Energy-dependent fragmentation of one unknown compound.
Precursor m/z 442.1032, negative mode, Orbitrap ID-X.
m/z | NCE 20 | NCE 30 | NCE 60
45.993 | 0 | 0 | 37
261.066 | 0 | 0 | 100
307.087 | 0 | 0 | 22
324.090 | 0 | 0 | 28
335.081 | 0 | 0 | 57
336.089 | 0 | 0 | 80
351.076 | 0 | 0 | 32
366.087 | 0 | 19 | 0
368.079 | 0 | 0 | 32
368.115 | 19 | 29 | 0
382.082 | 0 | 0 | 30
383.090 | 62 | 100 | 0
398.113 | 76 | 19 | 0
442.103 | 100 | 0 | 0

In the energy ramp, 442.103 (C24H16N3O6-) starts as the base peak and 261.066 (C16H9N2O2-) ends as it.
Question: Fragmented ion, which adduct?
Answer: [M-H]-
Question: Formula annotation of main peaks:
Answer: 398.113 C23H16N3O4-, 382.082 C22H12N3O4-, 368.115 C23H16N2O3-, 368.079 C22H12N2O4-, 366.087 C22H12N3O3-, 335.081 C22H11N2O2-, 261.066 C16H9N2O2-, 45.993 NO2-
Question: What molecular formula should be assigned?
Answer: C24H17N3O6
Question: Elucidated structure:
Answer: COc1ccc2nc(C=Cc3cccc([N+](=O)[O-])c3)n(-c3ccc(C(=O)O)cc3)c(=O)c2c1
Question: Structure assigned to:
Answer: QNZ46
